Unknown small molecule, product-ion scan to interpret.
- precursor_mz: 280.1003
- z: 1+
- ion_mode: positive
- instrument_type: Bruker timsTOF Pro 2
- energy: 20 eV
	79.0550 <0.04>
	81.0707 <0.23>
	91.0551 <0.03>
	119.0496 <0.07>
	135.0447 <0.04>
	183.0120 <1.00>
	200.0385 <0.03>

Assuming [M+H]+, what neutral mass results? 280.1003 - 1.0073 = 279.0930 Da.
25 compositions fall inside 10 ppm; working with C14H17NO3S (+0.4 ppm; RDBE 7).
Fragment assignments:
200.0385 C8H10NO3S+, loss of C6H8
183.0120 C8H7O3S+, loss of C6H11N
119.0496 C8H7O+, loss of C6H11NO2S
81.0707 C6H9+, loss of C8H9NO3S
79.0550 C6H7+, loss of C8H11NO3S
Candidate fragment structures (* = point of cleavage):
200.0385 *NS(=O)(=O)c1cccc2c1OCC2
183.0120 *S(=O)(=O)c1cccc2c1OCC2
119.0496 *c1cccc2c1OCC2
81.0707 *C1CC2CC2C1
Annotation: O=S(=O)(NC1CC2CC2C1)c1cccc2c1OCC2, C14H17NO3S
